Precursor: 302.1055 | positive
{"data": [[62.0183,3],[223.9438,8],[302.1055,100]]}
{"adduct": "[M+H]+", "neutral_mass": "301.0982", "formula": "C16H16ClN3O", "rdbe": "10", "instrument": "Orbitrap ID-X", "collision_energy": "NCE 20%"}
